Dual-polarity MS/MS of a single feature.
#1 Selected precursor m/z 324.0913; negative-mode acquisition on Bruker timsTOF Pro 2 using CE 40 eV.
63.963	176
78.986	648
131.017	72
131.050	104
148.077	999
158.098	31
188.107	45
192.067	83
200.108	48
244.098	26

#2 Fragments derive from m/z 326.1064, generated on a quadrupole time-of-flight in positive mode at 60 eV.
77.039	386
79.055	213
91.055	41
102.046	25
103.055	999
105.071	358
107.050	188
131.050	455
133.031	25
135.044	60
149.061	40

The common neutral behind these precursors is 325.0986 from 324.0913 as [M-H]-; 325.0991 from 326.1064 as [M+H]+.
1. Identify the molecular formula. C15H19NO5S
2. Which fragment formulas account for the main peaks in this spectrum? from the [M-H]- precursor, 192.067 C10H10NO3-, 148.077 C9H10NO-, 131.050 C9H7O-, 78.986 CH3O2S-, 63.963 O2S-
3. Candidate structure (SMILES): CC1(NC(=O)CCc2ccc(C(=O)O)cc2)CCS(=O)(=O)C1
4. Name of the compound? 4-{2-[(3-methyl-1,1-dioxo-1lambda6-thiolan-3-yl)carbamoyl]ethyl}benzoic acid
